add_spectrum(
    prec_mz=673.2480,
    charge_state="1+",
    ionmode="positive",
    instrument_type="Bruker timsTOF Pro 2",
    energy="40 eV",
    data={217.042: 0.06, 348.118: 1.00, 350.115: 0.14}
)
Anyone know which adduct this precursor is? [2M+Na]+
Give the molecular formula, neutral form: C15H23N3OS2
Give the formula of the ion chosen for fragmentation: C30H46N6NaO2S4+
Which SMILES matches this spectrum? Cc1cnc(C(NC(=O)N2CCSC(C)C2C)C2CC2)s1
Compound: N-[cyclopropyl(5-methyl-1,3-thiazol-2-yl)methyl]-2,3-dimethylthiomorpholine-4-carboxamide
